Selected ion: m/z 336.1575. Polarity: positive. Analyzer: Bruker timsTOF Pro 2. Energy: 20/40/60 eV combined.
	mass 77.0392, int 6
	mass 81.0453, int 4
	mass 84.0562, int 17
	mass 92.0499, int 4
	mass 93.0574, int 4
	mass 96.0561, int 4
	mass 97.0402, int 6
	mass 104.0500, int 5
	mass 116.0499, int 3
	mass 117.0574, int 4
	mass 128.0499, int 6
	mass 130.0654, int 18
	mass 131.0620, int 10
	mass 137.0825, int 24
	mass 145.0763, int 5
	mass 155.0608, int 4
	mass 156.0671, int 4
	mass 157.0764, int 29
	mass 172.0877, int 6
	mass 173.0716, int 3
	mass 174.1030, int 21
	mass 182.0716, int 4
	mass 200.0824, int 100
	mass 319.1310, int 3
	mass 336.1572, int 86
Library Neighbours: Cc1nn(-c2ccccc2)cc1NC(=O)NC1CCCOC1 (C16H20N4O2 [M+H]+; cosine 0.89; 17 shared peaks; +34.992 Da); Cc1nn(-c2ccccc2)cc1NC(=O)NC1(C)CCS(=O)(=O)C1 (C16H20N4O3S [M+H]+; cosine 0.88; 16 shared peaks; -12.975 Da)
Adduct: [M+H]+
Candidate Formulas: C14H26FN3OS2 (+0.3 ppm), C17H17N7O (+2.3 ppm), C11H22ClN7O3 (+8.8 ppm); 46 CHNOPSFCl formulas within 10 ppm
Formula: C17H17N7O
Smiles: c1cccc(-n2cc(NC(=O)Nc3ccn(CCC#N)n3)c(C)n2)c1
